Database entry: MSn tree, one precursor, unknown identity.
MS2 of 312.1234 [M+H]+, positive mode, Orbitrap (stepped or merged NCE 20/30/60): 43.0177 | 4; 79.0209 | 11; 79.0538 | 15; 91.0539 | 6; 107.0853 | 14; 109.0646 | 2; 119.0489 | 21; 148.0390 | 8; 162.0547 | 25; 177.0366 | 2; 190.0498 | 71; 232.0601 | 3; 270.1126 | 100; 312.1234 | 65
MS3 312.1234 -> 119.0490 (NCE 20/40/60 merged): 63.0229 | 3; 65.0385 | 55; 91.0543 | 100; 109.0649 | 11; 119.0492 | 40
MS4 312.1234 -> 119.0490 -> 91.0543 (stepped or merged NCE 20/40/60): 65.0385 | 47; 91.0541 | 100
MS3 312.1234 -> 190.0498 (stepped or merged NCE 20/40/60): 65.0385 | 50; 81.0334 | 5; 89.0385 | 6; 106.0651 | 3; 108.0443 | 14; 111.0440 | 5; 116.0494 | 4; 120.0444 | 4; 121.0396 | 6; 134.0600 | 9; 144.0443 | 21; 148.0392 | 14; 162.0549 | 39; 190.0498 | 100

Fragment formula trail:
C18H18NO4+ -(C10H11NO3)-> C8H7O+ -(CO)-> C7H7+
C18H18NO4+ -(C8H10O)-> C10H8NO3+
formula	C18H17NO4
smiles	CC(=O)Oc1ccc(N2C(=O)C3C4C=CC(CC4)C3C2=O)cc1
